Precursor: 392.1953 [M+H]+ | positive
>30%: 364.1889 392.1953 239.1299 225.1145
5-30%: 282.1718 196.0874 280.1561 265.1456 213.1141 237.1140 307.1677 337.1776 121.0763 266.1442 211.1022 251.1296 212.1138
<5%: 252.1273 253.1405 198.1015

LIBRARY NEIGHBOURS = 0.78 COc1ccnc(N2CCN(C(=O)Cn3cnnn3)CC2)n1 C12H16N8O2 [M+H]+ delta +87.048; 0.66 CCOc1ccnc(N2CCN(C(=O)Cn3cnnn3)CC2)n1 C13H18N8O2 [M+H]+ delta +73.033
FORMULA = C19H21N9O
FRAGMENTS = 282.1718 C16H20N5+; 239.1299 C14H15N4+; 225.1145 C13H13N4+
GROUPS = amide, pyridine, piperazine, pyrimidine
SMILES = O=C(Cn1cnnn1)N1CCN(c2nc(-c3cccnc3)nc3c2CCC3)CC1
INSTRUMENT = Bruker timsTOF Pro 2
COLLISION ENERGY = 20/40/60 eV combined
CCS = 186.6
